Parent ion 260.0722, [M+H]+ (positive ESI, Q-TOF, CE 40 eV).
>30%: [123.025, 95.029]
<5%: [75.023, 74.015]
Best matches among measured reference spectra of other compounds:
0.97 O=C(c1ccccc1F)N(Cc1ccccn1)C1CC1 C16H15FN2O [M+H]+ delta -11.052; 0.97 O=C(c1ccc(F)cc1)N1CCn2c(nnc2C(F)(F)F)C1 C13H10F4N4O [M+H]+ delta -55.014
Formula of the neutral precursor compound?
C14H10FNO3
Main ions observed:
123.025 C7H4FO+, 95.029 C6H4F+, 75.023 C6H3+
Structural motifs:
carboxylic acid, amide, benzene ring, aryl fluoride
Report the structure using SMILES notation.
O=C(O)c1cccc(NC(=O)c2ccc(F)cc2)c1
What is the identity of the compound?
3-(4-fluorobenzamido)benzoic acid
